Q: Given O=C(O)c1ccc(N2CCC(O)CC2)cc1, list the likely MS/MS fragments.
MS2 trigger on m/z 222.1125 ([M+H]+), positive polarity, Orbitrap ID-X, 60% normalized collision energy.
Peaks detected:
# large (30-100%)
150.0549
# medium (5-30%)
55.0540, 65.0383, 79.0540, 95.0488, 106.0649, 118.0649, 148.0393
# small (0-5%)
78.0462, 104.0493, 130.0651, 139.0395, 176.0708
